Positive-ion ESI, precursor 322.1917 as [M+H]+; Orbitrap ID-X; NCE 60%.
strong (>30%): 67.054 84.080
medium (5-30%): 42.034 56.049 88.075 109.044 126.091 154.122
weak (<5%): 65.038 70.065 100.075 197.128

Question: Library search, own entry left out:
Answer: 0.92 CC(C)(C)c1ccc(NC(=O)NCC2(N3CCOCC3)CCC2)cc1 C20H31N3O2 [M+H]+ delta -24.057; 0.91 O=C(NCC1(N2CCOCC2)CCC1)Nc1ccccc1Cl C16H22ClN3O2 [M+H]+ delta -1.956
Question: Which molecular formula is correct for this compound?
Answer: C17H24FN3O2
Question: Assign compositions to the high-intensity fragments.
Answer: 88.075 C4H10NO+; 84.080 C5H10N+; 67.054 C5H7+
Question: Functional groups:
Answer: tertiary amine; urea; benzene ring; morpholine; aryl fluoride
Question: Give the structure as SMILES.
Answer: O=C(NCc1ccc(F)cc1)NCC1(N2CCOCC2)CCC1
